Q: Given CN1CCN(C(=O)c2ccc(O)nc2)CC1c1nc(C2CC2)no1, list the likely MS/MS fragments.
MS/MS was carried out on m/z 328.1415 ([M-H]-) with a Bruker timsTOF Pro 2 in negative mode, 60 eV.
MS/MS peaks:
[93.0208,1.00]
[94.0286,0.04] [C5H4NO-]
[119.0243,0.06] [C6H3N2O-]
[121.0161,0.31]
[175.0516,0.03] [C9H7N2O2-]
[203.0688,0.02]
CCS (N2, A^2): 191.2
